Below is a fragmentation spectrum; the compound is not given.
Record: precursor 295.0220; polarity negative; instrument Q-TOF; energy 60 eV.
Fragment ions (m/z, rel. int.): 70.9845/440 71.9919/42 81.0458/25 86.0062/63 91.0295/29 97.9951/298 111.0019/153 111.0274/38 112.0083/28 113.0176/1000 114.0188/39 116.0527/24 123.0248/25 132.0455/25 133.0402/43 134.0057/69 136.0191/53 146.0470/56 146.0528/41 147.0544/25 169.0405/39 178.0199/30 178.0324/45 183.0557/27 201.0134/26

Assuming [M-H]-, what neutral mass results? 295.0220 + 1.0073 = 296.0293 Da.
Candidate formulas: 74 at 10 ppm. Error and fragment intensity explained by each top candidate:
C12H12N2O3S2 +1.2 ppm, 99%
C9H13FN2O4S2 -2.7 ppm, 97%
C7H7F3N6O2S -3.6 ppm, 99%
C9H10F2N2O5S +4.8 ppm, 98%
C8H11F2N4O2PS -5.3 ppm, 99%
Tie-break: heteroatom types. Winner C12H12N2O3S2 (+1.2 ppm, RDBE 8); runner-up C7H7F3N6O2S needs more element kinds.
The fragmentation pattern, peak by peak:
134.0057 C7H4NS-, loss of C5H7NO3S
113.0176 C4H5N2S-, loss of C8H6O3S
111.0274 C6H7S-, loss of C6H4N2O3S
111.0019 C4H3N2S-, loss of C8H8O3S
86.0062 C3H4NS-, loss of C9H7NO3S
The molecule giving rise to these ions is c1sc(CNC(=O)c2cc(C)sc2C)nc1C(=O)O (C12H12N2O3S2).
